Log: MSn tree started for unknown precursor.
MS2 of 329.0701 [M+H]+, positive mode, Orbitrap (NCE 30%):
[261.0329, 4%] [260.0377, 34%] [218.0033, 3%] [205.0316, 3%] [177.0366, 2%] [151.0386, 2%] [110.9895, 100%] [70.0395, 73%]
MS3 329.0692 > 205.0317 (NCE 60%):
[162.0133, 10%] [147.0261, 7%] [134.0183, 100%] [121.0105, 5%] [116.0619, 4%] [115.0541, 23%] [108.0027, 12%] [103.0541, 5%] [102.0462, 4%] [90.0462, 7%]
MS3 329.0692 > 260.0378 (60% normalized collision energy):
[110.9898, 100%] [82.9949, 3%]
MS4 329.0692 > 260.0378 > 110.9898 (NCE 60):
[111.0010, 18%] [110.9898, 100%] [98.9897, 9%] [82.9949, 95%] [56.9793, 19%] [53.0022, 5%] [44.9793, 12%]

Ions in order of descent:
C15H13N4O3S+ -(C4H4N4O)-> C11H9O2S+
C15H13N4O3S+ -(C2H3N3)-> C13H10NO3S+ -(C8H7NO2)-> C5H3OS+
{"formula": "C15H12N4O3S", "smiles": "c1cc(OC(=O)c2cccs2)c(OC)cc1C=Nn1cnnc1"}
